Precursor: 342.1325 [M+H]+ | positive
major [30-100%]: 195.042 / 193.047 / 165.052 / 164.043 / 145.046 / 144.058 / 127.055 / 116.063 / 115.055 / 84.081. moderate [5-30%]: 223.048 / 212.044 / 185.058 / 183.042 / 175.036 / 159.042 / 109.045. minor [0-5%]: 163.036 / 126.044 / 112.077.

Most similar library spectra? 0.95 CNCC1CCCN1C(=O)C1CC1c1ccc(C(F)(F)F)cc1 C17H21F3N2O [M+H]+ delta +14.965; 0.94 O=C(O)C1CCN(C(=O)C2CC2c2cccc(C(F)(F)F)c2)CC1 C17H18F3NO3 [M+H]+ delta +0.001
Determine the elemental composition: C17H18F3NO3
Present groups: carboxylic acid, amide, benzene ring, pyrrolidine, trifluoromethyl
Structure, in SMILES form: CC1(C(=O)O)CCN(C(=O)C2CC2c2ccc(C(F)(F)F)cc2)C1
Instrument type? Bruker timsTOF Pro 2
CE: 60 eV
CCS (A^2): 260.2
